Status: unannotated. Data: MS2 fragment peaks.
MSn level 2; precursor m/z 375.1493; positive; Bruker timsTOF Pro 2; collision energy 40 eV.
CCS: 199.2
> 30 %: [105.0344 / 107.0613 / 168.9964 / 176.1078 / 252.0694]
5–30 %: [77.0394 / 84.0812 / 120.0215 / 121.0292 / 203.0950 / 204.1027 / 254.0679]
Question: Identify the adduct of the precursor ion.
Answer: [M+H]+
Question: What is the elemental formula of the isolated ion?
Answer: C18H23N4O3S+
Question: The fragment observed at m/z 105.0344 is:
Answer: C7H5O+
Question: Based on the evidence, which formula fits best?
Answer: C18H22N4O3S
Question: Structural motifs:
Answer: amide, sulfonamide, benzene ring, piperidine
Question: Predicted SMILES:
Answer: O=C(NCCc1cnccn1)c1cccc(S(=O)(=O)N2CCCCC2)c1
